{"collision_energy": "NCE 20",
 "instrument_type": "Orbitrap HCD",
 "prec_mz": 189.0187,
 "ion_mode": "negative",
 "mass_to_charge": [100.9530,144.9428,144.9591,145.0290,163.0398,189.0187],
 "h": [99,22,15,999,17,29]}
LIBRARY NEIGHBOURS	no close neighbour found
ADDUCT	[M-H]-
NEUTRAL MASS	190.0266
FORMULA	C10H6O4
NEUTRAL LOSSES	CO2 (carbon dioxide) to 145.0290
CLASS	Benzopyrans / 1-benzopyrans
NAME	chromocarb
SMILES	c12ccccc1c(=O)cc(C(=O)O)o2
